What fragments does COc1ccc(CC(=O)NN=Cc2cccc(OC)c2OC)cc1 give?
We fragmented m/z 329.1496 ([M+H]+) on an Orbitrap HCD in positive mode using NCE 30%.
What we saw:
strong (>30%): 181.0970 [C9H13N2O2+] 121.0645 [C8H9O+] 164.0703 [C9H10NO2+]
medium (5-30%): 329.1479 [C18H21N2O4+] 137.0595 [C8H9O2+] 149.0469 [C8H7NO2+] 136.0754 [C8H10NO+]
weak (<5%): 151.0751 [C9H11O2+] 166.0862 [C9H12NO2+] 122.0360 [C7H6O2+] 191.0813 [C10H11N2O2+] 109.0646 [C7H9O+]
